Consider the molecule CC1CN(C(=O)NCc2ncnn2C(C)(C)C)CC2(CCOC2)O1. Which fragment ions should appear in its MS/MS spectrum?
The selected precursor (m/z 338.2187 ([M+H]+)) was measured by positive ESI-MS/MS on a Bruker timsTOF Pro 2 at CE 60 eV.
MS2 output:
| m/z | rel. int. |
|---|---|
| 125.047 | 313 |
| 101.061 | 122 |
| 88.077 | 159 |
| 84.046 | 50 |
| 83.050 | 77 |
| 82.041 | 999 |
| 71.051 | 70 |
| 70.067 | 39 |
Collision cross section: 185.5
